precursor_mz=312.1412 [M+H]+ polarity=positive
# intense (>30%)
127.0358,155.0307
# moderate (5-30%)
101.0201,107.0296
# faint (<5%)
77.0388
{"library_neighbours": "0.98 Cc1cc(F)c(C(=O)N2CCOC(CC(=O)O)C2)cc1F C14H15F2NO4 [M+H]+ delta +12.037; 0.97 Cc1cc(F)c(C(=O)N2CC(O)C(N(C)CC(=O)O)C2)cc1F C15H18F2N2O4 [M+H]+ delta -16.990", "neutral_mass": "311.1333", "candidate_formulas": "C16H19F2NO3 (+2.0 ppm), C14H21F4NS (+2.7 ppm), C19H18FNO2 (+5.7 ppm), C14H19ClFN5 (+8.4 ppm); 30 CHNOPSFCl formulas within 10 ppm", "formula": "C16H19F2NO3", "fragments": "155.0307 C8H5F2O+; 127.0358 C7H5F2+; 107.0296 C7H4F+", "groups": "carboxylic acid; amide; benzene ring; piperidine; aryl fluoride", "smiles": "Cc1cc(F)c(C(=O)N2CCCCC2CCC(=O)O)cc1F", "name": "3-[1-(2,5-difluoro-4-methylbenzoyl)piperidin-2-yl]propanoic acid", "instrument": "Bruker timsTOF Pro 2", "collision_energy": "60 eV", "ccs": "167.2"}
